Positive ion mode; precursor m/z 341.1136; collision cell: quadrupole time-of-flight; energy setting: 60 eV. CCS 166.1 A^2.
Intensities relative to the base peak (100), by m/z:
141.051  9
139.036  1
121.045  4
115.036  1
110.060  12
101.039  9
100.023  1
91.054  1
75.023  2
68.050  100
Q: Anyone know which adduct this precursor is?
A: [M+H]+
Q: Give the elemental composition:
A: C16H18F2N2O2S
Q: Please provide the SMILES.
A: Cc1noc(C)c1CSCC(=O)NC(C)c1ccc(F)c(F)c1
